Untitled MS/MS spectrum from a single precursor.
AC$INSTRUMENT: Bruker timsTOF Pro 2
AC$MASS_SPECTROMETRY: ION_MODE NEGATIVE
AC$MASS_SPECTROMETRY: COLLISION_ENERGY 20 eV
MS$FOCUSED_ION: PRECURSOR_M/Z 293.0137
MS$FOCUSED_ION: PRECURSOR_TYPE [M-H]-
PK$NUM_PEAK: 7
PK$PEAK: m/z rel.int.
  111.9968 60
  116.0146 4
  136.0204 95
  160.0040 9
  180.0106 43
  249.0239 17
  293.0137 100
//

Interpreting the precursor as [M-H]- gives M = 293.0137 + 1.0073, i.e. 294.0210 Da.
formula_candidates=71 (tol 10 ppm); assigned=C13H8ClFN2O3; error=+0.8 ppm; rdbe=10
Peak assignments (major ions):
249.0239 C12H7ClFN2O-, loss of carbon dioxide (CO2)
180.0106 C8H3FNO3-, loss of C5H4ClN
160.0040 C8H2NO3-, loss of C5H5ClFN
136.0204 C7H3FNO-, loss of C6H4ClNO2
116.0146 C7H2NO-, loss of C6H5ClFNO2
Bond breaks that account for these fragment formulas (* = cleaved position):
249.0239 *c1cc(NC(=O)c2ccncc2Cl)ccc1F
180.0106 *C(=O)Nc1ccc(F)c(C(=O)O)c1
160.0040 *C(=O)Nc1ccc(*)c(C(=O)O)c1
Formula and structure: C13H8ClFN2O3; c1(Cl)cnccc1C(=O)Nc1ccc(F)c(C(=O)O)c1
